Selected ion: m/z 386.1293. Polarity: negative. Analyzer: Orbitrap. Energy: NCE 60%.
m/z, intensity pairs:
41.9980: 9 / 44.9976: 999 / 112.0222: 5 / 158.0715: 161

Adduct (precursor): [M+HCOO]-. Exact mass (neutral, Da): 341.1310. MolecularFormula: C17H19N5OS. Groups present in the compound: urea, pyridine, thiophene, pyrazole. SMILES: C(Cn1nc(-c2cccnc2)cc1C)NC(=O)NCc1cccs1.
